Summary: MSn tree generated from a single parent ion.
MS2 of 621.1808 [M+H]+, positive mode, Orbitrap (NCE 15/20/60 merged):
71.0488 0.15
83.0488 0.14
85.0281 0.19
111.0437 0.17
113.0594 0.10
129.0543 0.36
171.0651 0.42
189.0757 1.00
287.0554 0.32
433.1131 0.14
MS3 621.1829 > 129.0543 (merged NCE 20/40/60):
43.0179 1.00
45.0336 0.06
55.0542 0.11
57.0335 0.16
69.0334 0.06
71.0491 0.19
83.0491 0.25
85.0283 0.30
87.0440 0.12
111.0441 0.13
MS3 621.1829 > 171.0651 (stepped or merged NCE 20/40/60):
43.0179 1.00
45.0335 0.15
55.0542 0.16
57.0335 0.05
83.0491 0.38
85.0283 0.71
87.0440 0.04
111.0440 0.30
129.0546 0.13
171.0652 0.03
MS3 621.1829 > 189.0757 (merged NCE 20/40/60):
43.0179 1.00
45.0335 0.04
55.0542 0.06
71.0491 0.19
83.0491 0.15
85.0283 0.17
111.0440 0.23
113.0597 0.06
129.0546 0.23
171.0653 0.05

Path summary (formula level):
C29H33O15+ -(C23H24O12)-> C6H9O3+
C29H33O15+ -(C21H22O11)-> C8H11O4+
C29H33O15+ -(C21H20O10)-> C8H13O5+
1. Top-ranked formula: C29H32O15
2. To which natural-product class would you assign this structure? Shikimates and Phenylpropanoids; Flavonoids
3. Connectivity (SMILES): CC(=O)OC1C(O)C(C)OC(Oc2c(-c3ccc(O)cc3)oc3cc(OC4OC(C)C(O)C(O)C4O)cc(O)c3c2=O)C1O
4. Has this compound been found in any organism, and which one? Psacalium megaphyllum
